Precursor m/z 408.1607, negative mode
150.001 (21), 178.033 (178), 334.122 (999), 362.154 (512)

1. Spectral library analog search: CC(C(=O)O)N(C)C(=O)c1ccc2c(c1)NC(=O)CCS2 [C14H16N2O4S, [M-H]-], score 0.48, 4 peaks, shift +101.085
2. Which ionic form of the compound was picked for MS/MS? [M+HCOO]-
3. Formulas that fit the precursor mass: C14H28ClF2NO5 (+0.2 ppm), C18H25N3O3S (+2.3 ppm), C13H25F4N3O2S (+5.9 ppm), C13H23F2N7OS (-7.7 ppm), C14H29Cl2F2N3O (-8.5 ppm); 64 CHNOPSFCl formulas within 10 ppm
4. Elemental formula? C18H25N3O3S
5. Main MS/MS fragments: 362.154 C18H24N3O3S-; 334.122 C16H20N3O3S-; 178.033 C9H8NOS-
6. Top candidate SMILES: COCC1(CNC(=O)c2ccc3c(c2)NC(=O)CCS3)CCNCC1
7. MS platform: Bruker timsTOF Pro 2
8. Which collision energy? 40 eV
9. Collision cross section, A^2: 201.9
